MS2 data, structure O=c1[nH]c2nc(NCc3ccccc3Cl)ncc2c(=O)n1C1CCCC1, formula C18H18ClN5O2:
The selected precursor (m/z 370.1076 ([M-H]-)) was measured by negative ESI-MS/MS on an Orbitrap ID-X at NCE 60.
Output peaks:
41.9980 815
44.9977 108
64.0061 115
65.9979 230
93.0087 116
165.0216 180
223.0616 957
244.0829 199
259.0381 157
266.0672 999
302.0440 250
334.1298 214
